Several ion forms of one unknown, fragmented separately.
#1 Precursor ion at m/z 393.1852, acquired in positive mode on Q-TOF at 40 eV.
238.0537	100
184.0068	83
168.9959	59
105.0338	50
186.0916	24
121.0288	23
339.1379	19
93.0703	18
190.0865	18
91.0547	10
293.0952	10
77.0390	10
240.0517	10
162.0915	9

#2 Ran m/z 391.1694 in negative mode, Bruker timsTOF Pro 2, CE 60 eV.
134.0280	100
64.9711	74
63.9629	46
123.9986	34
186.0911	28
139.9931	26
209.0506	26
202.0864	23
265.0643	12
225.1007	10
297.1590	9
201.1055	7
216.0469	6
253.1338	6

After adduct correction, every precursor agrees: 392.1779 from 393.1852 as [M+H]+; 392.1767 from 391.1694 as [M-H]-.
1. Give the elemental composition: C20H28N2O4S
2. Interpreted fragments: from the [M-H]- precursor, 186.0911 C12H12NO-; 134.0280 C4H8NO2S-; 123.9986 C6H4OS-; 64.9711 HO2S-; 63.9629 O2S-
3. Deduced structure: CCOC1CC2(CCN(C(=O)c3cccc(S(=O)(=O)NCC4CC4)c3)C2)C1
